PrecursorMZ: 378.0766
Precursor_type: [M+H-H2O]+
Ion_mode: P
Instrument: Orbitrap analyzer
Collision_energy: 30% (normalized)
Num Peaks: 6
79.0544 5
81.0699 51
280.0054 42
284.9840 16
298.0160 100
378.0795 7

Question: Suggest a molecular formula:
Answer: C18H19Cl2N3O3
Question: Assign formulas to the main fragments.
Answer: 81.0699 C6H9+; 79.0544 C6H7+
Question: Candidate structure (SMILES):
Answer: CN(CC1(O)CCCC1)C(=O)c1ccc(Oc2cccc(Cl)c2Cl)nn1
